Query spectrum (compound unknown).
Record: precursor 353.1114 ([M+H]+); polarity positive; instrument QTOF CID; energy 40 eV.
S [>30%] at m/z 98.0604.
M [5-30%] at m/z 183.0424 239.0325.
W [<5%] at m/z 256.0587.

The [M+H]+ assignment implies a neutral mass of 353.1114 - 1.0073 = 352.1041 Da.
For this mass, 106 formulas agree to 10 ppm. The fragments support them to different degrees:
C9H18Cl2N10O -0.2 ppm, 100%
C17H15F3N2O3 +1.8 ppm, 100%
C15H12N8O3 +2.5 ppm, 100%
Fragment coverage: C17H15F3N2O3 equals C15H12N8O3. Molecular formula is C17H15F3N2O3 (+1.8 ppm, RDBE 10).
Fragment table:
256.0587 C12H9F3NO2+, loss of C5H7NO
239.0325 C12H6F3O2+, loss of C5H10N2O
183.0424 C10H6F3+, loss of C7H10N2O3
98.0604 C5H8NO+, loss of C12H8F3NO2
Name: N-(1-methyl-5-oxopyrrolidin-3-yl)-5-[3-(trifluoromethyl)phenyl]furan-2-carboxamide; Formula: C17H15F3N2O3; SMILES: O=C(NC1CC(=O)N(C)C1)c1ccc(-c2cccc(C(F)(F)F)c2)o1
